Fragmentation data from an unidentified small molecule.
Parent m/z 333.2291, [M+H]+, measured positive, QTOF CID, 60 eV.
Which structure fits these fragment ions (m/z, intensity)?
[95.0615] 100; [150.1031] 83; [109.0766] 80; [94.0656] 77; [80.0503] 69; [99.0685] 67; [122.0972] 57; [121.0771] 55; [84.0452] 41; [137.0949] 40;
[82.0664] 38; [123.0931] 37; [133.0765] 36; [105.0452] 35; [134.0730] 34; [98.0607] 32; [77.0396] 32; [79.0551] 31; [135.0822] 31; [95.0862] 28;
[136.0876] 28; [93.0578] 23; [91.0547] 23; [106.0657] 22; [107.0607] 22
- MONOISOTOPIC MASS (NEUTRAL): 332.2212
- Precursor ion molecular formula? C18H29N4O2+
- Product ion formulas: 150.1031 C8H12N3+; 109.0766 C6H9N2+; 95.0615 C5H7N2+; 94.0656 C6H8N+; 80.0503 C5H6N+
- Propose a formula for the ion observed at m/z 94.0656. C6H8N+
- Proposed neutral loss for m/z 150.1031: C10H17NO2
- Formula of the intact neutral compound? C18H28N4O2
- Rings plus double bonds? 7
- Structural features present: tertiary amine; nitrile; morpholine; pyrazole
- SMILES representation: Cn1cc(C2(C)CN(CCCC3(C#N)CCOCC3)CCO2)cn1
